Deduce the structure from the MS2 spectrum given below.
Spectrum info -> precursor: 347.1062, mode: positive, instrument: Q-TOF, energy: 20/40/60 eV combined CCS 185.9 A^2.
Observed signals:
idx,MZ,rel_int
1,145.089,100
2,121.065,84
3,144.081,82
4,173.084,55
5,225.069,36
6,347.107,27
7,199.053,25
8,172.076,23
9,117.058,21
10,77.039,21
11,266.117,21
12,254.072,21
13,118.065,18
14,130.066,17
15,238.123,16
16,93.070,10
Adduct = [M+H]+
Diagnostic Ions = 77.039 = phenyl
Formula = C17H18N2O4S
Smiles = CC(Oc1ccccc1)C(=O)N1CCc2ccc(S(N)(=O)=O)cc21
